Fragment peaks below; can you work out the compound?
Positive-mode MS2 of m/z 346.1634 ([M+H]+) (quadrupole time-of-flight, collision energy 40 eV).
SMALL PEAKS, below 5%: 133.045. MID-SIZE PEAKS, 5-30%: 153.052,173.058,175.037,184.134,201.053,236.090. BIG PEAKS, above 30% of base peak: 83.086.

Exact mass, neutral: 345.1552. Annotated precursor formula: C17H23F3NO3+. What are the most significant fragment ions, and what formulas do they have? 236.090 C10H13F3NO2+, 201.053 C10H8F3O+, 83.086 C6H11+. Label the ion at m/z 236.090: C10H13F3NO2+. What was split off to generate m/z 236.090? C7H10O. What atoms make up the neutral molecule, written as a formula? C17H22F3NO3. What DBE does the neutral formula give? 6. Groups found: amide, alcohol, benzene ring, trifluoromethyl. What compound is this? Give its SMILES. O=C(NCC(O)COc1ccc(C(F)(F)F)cc1)C1CCCCC1.
